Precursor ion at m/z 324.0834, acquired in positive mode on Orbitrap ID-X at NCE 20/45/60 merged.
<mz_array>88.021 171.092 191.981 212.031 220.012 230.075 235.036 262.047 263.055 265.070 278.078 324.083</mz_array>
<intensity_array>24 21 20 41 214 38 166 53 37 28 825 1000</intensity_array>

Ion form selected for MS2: [M+H]+. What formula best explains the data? C14H17N3O2S2. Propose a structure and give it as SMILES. C1CCc2c(sc3nc(SC)nc(N(C)CC(=O)O)c23)C1.
